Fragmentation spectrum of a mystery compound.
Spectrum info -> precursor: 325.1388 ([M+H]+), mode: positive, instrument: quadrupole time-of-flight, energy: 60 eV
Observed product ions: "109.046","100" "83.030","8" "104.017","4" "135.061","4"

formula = C16H21FN2O2S
smiles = c1cc(F)ccc1C1(CNC(=O)CSCC(N)=O)CCCC1
name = 2-[(carbamoylmethyl)sulfanyl]-N-{[1-(4-fluorophenyl)cyclopentyl]methyl}acetamide
